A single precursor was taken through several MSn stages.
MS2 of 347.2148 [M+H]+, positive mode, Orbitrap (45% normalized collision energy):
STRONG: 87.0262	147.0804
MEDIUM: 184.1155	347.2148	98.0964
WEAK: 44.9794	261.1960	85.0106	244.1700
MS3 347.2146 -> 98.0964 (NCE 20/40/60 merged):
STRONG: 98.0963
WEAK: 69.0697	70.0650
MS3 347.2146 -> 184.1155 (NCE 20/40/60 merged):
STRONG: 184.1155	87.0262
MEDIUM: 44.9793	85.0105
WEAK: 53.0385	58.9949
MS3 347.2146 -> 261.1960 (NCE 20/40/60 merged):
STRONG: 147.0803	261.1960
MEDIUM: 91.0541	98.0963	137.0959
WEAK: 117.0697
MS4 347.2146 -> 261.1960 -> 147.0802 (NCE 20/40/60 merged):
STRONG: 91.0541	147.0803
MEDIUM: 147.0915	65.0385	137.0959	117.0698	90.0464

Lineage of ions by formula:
C20H31N2OS+ -(C14H19NOS)-> C6H12N+
C20H31N2OS+ -(C10H13NO)-> C10H18NS+
C20H31N2OS+ -(C4H6S)-> C16H25N2O+ -(C6H14N2)-> C10H11O+
{"formula": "C20H30N2OS", "smiles": "CCCc1ccc(C(=O)NCC2CCN(C3CCSC3)CC2)cc1"}
